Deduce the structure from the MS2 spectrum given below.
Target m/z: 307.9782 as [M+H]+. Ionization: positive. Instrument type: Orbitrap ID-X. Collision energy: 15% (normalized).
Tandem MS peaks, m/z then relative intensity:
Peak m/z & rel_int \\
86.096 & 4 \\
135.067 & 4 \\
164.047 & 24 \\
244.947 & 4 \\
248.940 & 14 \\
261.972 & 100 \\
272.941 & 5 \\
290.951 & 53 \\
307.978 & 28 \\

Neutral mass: 306.9705
Q: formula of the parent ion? C9H11INO3+
Top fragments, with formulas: 290.951 C9H8IO3+, 272.941 C9H6IO2+, 261.972 C8H9INO+, 244.947 C8H6IO+, 164.047 C9H8O3+
Peak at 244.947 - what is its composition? C8H6IO+
List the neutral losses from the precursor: H3N (ammonia) to 290.951; CH2O2 (formic acid (or H2O + CO)) to 261.972
What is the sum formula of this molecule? C9H10INO3
Unsaturation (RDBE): 5
Compound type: Amino acids, peptides, and analogues
Assign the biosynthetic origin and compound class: Amino acids and Peptides / Small peptides
Which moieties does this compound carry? carboxylic acid; phenol; primary amine; benzene ring
What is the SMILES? NC(Cc1ccc(O)c(I)c1)C(=O)O
Record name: 3-Iodo-L-tyrosine
Literature-reported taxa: Homo sapiens
